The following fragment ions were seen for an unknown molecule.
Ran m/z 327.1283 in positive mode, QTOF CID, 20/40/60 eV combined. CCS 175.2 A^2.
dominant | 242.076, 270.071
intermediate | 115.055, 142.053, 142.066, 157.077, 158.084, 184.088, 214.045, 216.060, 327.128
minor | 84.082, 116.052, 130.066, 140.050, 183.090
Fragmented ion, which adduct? [M+H]+
Q: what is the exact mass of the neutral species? 326.1201
Formula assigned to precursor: C17H19N4OS+
Interpreted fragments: 270.071 C14H12N3OS+, 242.076 C13H12N3S+, 214.045 C11H8N3S+
Can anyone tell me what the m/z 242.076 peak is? C13H12N3S+
Interpret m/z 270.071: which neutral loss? C3H7N
Assigned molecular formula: C17H18N4OS
Index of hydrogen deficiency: 11
Please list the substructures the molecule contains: amide; thioether; benzene ring; pyridine
Report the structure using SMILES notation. Cc1cc2nnc(SC(C)C(=O)NC3CC3)n2c2ccccc12
